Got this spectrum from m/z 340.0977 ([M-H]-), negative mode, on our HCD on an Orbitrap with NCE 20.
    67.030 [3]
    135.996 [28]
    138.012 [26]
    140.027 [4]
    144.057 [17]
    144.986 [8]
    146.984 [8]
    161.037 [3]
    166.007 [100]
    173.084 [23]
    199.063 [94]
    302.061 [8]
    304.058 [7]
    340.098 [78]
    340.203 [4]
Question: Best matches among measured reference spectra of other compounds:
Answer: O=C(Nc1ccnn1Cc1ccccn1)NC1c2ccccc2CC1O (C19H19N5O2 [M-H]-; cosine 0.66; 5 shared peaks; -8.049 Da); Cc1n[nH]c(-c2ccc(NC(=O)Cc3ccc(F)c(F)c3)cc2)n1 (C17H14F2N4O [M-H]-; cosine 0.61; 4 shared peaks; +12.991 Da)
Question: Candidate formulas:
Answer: C17H16ClN5O (+1.9 ppm), C13H21ClFNO6 (+2.4 ppm), C12H21FNO7P (+3.0 ppm); 39 CHNOPSFCl formulas within 5 ppm
Question: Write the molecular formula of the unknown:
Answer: C17H16ClN5O
Question: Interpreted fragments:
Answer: 199.063 C10H7N4O-; 166.007 C8H5ClNO-; 138.012 C7H5ClN-
Question: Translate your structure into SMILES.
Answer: O=C(NCc1cccc(Cl)c1)NCc1ccnc(-n2ccnc2)c1
